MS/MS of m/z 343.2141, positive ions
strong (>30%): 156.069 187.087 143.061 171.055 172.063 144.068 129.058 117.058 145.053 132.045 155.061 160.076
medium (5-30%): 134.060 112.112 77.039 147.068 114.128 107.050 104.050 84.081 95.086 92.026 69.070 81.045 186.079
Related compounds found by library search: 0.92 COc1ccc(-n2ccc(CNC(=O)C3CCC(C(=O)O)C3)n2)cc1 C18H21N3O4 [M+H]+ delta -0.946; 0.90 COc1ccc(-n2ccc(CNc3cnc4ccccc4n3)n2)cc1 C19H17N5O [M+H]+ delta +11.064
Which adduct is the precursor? [M+H]+
Which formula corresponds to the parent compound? C19H26N4O2
What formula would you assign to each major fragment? 187.087 C11H11N2O+, 172.063 C10H8N2O+, 171.055 C10H7N2O+, 156.069 C10H8N2+, 155.061 C10H7N2+, 145.053 C7H5N4+, 144.068 C9H8N2+, 143.061 C9H7N2+
Rings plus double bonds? 9
Connectivity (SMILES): c1cc(OC)ccc1-n1ccc(CNC(=O)N2CCCCCCC2)n1
Instrument: Bruker timsTOF Pro 2
Which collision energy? 60 eV
CCS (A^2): 186.9
